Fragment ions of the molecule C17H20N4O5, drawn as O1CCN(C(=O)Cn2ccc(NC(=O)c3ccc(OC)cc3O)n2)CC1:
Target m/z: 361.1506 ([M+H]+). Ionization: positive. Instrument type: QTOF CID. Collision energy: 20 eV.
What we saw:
strong (>30%): 211.1197 [C9H15N4O2+]
medium (5-30%): 151.0395 [C8H7O3+] 237.0989 [C10H13N4O3+] 361.1515 [C17H21N4O5+]
weak (<5%): 343.1411 [C17H19N4O4+]
CCS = 191.8
